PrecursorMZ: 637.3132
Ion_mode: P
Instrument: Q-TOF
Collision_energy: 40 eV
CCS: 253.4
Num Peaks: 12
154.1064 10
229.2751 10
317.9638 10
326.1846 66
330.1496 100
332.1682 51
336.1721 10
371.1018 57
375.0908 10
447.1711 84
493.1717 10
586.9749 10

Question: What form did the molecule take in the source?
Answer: [2M+Na]+
Question: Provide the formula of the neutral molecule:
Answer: C17H25NO2S
Question: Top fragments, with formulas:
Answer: 330.1496 C17H25NNaO2S+
